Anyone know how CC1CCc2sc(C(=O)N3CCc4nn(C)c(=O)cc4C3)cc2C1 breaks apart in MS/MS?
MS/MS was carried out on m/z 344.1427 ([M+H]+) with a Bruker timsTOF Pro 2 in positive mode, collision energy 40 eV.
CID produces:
mz,intensity
121.076,8
150.067,3
163.074,11
164.082,82
179.053,100
192.078,3
344.142,4
